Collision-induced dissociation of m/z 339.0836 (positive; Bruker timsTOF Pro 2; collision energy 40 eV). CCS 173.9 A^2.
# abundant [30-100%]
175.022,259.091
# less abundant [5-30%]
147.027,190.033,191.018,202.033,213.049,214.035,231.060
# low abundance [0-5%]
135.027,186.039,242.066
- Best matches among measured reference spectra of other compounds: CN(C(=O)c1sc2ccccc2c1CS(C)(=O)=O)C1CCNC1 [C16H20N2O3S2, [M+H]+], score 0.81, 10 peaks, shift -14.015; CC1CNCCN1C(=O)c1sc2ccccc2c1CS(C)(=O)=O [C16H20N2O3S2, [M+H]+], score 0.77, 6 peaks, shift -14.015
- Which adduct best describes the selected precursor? [M+H]+
- Which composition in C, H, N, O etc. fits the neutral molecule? C15H18N2O3S2
- What's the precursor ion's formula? C15H19N2O3S2+
- Count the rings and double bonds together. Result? 8
- Any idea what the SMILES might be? CS(=O)(=O)Cc1c(C(=O)N2CCC(N)C2)sc2ccccc12
